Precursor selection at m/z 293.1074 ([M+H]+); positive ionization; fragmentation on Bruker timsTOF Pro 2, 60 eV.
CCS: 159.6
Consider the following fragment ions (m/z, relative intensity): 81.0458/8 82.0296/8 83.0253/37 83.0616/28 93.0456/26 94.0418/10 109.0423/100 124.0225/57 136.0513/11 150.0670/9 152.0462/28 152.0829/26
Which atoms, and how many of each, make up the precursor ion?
C13H17N4O2S+
Which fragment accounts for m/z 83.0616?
C4H7N2+
State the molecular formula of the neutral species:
C13H16N4O2S
What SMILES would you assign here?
COc1ccnc(N2CCOC(c3nc(C)cs3)C2)n1
Proper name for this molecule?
4-(4-methoxypyrimidin-2-yl)-2-(4-methyl-1,3-thiazol-2-yl)morpholine
